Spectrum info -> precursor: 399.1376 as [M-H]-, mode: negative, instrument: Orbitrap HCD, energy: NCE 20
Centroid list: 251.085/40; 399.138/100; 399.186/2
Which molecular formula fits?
C21H24N2O4S
Composition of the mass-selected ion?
C21H23N2O4S-
Give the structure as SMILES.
COc1cccc(CC(=O)N2CC3CC2CC3NS(=O)(=O)c2ccccc2)c1
